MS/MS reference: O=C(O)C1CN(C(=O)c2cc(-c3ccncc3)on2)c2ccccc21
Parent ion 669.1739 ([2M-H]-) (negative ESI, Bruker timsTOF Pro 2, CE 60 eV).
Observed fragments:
(103.0301, 0.07) (116.0505, 0.06)[C8H6N-] (145.0407, 1.00)[C8H5N2O-]
Ion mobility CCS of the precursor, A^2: 244.4
